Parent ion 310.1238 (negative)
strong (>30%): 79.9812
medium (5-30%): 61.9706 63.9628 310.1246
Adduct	[M-H]-
Candidate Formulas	C14H21N3O3S (+2.3 ppm), C12H26NO4PS (-3.0 ppm), C15H22NO4P (+7.8 ppm); 33 CHNOPSFCl formulas within 10 ppm
Formula	C14H21N3O3S
Fragments	79.9812 H2NO2S-, 63.9628 O2S-, 61.9706 NOS-
Groups	amide; sulfonamide; benzene ring; piperidine
Smiles	CC1CCCCN1C(=O)c1ccc(CNS(N)(=O)=O)cc1
Instrument	Bruker timsTOF Pro 2
Collision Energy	20/40/60 eV combined
Ccs	184.5
